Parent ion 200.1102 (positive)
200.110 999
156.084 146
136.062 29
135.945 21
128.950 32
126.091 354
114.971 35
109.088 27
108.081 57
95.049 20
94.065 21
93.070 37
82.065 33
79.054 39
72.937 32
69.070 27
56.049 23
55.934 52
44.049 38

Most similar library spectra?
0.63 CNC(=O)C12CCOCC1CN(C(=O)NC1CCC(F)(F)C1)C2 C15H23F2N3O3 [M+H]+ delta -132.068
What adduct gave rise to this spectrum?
[M+H]+
Mass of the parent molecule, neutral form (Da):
199.1031
Formula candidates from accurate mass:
C10H17NOS (-0.8 ppm), C7H15F2NO3 (+4.6 ppm)
Give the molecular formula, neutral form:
C10H17NOS
Major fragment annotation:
156.084 C8H14NS+, 126.091 C7H12NO+, 108.081 C7H10N+, 93.070 C7H9+, 82.065 C5H8N+, 79.054 C6H7+, 44.049 C2H6N+
Structural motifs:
tertiary amine, thioether, piperidine
Please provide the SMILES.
CC1OC2(CS1)CN1CCC2CC1
What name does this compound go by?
Cevimeline
Instrument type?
Orbitrap ID-X, MSn scans merged into one pseudo-MS2
Energy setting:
merged NCE 20/40/45/60
